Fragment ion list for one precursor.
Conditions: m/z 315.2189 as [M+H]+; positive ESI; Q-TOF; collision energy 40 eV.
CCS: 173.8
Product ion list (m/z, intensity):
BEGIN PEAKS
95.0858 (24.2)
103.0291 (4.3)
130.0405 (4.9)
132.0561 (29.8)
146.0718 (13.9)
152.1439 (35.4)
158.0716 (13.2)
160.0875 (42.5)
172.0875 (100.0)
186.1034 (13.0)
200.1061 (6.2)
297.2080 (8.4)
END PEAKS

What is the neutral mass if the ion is [M+H]+? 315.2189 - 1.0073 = 314.2116 Da.
13 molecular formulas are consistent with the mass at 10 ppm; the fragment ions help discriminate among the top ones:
C16H31N2O2P -2.2 ppm, 76%
C17H31ClN2O -2.8 ppm, 61%
C18H26N4O +3.1 ppm, 100%
C8H24F2N10O +4.3 ppm, 41%
On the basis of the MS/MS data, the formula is C18H26N4O (+3.1 ppm; 8 rings and double bonds).
Interpreting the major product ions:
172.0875 C10H10N3+, loss of C8H17NO
160.0875 C9H10N3+, loss of C9H17NO
152.1439 C10H18N+, loss of C8H9N3O
132.0561 C7H6N3+, loss of C11H21NO
95.0858 C7H11+, loss of C11H16N4O
Substructures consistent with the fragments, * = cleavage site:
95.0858 *CC1(*)CCCCC1
Solution: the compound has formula C18H26N4O and SMILES C1CN(CC2(O)CCCCC2)CCN(c2ncccc2C#N)C1.
